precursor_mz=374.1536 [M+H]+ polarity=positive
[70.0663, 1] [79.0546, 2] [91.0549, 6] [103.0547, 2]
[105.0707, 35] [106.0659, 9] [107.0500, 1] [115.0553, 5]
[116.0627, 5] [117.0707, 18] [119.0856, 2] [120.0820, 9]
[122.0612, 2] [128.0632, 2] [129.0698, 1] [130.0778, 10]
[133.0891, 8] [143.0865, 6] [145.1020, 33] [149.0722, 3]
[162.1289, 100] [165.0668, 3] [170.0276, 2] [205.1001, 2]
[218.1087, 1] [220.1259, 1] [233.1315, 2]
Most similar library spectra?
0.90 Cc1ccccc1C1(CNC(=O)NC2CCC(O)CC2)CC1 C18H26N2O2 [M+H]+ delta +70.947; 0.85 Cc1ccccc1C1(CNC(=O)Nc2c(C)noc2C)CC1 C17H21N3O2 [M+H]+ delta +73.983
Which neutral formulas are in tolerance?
C19H23N3O3S (+0.8 ppm), C24H20FNO2 (-4.0 ppm), C13H21FN7O3P (+9.6 ppm); 86 CHNOPSFCl formulas within 10 ppm
Which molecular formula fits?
C19H23N3O3S
What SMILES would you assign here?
Cc1ccccc1C1(CNC(=O)NCc2ccc(S(N)(=O)=O)cc2)CC1
Instrument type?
Bruker timsTOF Pro 2
Energy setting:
40 eV
CCS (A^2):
185.7
